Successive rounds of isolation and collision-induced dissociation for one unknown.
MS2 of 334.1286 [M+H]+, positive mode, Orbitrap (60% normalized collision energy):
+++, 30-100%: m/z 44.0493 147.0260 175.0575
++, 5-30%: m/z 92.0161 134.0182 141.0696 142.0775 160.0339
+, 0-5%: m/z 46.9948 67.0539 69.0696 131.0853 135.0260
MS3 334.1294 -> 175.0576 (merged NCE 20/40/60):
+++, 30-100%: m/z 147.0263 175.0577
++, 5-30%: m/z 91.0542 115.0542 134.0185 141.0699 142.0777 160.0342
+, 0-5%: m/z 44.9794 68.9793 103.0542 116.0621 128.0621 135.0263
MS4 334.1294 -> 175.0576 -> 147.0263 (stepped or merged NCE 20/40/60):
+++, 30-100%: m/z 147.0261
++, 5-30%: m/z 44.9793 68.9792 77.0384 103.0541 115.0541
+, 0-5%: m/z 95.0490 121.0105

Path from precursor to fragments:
C18H24NOS2+ -(C7H13NOS)-> C11H11S+ -(C2H4)-> C9H7S+
What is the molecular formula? C18H23NOS2
Inferred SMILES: CC(Cc1csc2ccccc12)NC(=O)CSC1CCCC1
